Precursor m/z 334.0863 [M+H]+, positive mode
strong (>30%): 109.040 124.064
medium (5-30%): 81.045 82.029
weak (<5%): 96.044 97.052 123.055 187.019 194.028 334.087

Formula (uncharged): C15H15N3O4S
Which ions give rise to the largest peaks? 124.064 C6H8N2O+, 123.055 C6H7N2O+, 109.040 C5H5N2O+, 81.045 C4H5N2+
Which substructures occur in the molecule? lactam; methoxy; sulfonamide; benzene ring; pyridine
Proposed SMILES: COc1ccc(NS(=O)(=O)c2ccc3c(c2)CC(=O)N3C)cn1
Instrument: Bruker timsTOF Pro 2
Collision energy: 40 eV
CCS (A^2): 181.7
